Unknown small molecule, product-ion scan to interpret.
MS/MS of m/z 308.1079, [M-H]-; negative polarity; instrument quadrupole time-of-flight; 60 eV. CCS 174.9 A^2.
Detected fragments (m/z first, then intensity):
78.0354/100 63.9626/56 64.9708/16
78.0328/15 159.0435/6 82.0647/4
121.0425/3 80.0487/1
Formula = C14H19N3O3S
Smiles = O=C(c1cccnc1)N1CC(S(=O)(=O)NC2CCCC2)C1
